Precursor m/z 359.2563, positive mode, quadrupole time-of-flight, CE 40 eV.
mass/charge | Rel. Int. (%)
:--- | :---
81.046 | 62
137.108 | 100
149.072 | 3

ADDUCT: [M+H]+
NEUTRAL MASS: 358.2481
CANDIDATE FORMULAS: C18H34F4O2 (-1.3 ppm), C19H30N6O (+2.6 ppm), C18H35ClN4O (-2.6 ppm), C20H35FO4 (-8.1 ppm); 17 CHNOPSFCl formulas within 10 ppm
FORMULA: C19H30N6O
FRAGMENTS: 149.072 C8H9N2O+, 137.108 C8H13N2+, 81.046 C4H5N2+
GROUPS: lactam, secondary amine, imidazole, pyrazole
SMILES: CCN1C(=O)CC(CNCc2cnn(CC(C)C)c2)C1c1nccn1C
